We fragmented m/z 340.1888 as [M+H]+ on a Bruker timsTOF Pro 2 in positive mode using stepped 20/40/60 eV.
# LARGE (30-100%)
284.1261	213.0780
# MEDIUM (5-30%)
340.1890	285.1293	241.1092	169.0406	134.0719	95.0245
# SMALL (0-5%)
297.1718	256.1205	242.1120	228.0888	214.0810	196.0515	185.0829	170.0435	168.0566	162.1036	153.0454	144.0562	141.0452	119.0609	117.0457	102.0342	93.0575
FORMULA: C17H21N7O
SMILES: CCn1nnnc1-c1cccc(NC(=O)c2cnn(C(C)(C)C)c2)c1
NAME: 1-tert-butyl-N-[3-(1-ethyl-1H-1,2,3,4-tetrazol-5-yl)phenyl]-1H-pyrazole-4-carboxamide
